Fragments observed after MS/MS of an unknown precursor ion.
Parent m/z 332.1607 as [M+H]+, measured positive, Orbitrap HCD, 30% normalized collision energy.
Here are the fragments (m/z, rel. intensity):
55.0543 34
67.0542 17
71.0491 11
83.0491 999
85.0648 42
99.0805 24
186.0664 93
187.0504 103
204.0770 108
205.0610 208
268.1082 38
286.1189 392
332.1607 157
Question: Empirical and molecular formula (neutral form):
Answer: C17H21N3O4
Question: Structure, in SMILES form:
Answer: CCOC1COCCC1NC(=O)c1cccn2c(=O)cc(C)nc12
